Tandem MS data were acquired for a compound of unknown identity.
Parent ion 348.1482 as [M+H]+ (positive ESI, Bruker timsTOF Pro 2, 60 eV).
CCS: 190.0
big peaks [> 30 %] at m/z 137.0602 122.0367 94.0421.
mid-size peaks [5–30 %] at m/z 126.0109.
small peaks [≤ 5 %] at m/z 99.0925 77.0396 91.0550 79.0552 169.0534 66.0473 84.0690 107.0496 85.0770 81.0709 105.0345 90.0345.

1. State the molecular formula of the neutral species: C18H22ClN3O2
2. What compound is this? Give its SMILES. C(c1ccc(O)c(OC)c1)N1CCN(Cc2ccc(Cl)cn2)CC1
